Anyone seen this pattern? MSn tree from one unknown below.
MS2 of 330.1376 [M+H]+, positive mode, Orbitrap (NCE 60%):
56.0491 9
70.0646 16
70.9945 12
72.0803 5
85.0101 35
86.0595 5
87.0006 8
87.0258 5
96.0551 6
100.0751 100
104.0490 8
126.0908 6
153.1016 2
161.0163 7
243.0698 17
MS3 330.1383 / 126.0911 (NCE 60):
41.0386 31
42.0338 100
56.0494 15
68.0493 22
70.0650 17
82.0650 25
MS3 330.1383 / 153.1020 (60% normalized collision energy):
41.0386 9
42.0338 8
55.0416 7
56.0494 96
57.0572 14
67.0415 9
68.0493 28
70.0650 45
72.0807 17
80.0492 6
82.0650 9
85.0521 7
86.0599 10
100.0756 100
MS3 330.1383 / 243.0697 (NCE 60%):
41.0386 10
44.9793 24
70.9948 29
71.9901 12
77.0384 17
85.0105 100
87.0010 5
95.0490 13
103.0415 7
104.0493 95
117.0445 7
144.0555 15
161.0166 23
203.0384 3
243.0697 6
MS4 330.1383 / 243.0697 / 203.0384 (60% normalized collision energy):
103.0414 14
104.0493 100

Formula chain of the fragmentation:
C16H20N5OS+, minus C9H8N4S gives C7H12NO+
C16H20N5OS+, minus C4H9NO gives C12H11N4S+, minus C3H4 gives C9H7N4S+
Predicted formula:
C16H19N5OS
Annotation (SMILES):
c1cccc(-c2nnc3sc(CCCN4CCOCC4)nn23)c1
